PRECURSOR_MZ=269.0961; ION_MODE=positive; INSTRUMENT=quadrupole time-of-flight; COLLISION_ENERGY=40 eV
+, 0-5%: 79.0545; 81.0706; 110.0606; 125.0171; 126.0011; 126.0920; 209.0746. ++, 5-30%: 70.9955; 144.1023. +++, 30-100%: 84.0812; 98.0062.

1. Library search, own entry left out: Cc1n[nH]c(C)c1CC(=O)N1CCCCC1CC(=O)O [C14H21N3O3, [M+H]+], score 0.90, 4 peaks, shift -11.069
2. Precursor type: [M+H]+
3. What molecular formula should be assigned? C12H16N2O3S
4. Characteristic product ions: 84.0812 = tetrahydropyridinium (piperidine type)
5. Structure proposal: O=C(O)CC1CCCCN1C(=O)Cc1cscn1
